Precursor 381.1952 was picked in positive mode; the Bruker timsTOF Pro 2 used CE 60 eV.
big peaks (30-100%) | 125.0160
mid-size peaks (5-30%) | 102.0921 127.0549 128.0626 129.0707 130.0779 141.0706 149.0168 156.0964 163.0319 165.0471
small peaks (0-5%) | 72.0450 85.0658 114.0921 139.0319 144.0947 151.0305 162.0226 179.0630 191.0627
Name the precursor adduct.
[M+NH4]+
Provide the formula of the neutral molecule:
C18H25N3O3S
Annotation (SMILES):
COc1cc(C(C)NC(=O)N(C)Cc2cscn2)ccc1OC(C)C
Substance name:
1-{1-[3-methoxy-4-(propan-2-yloxy)phenyl]ethyl}-3-methyl-3-[(1,3-thiazol-4-yl)methyl]urea
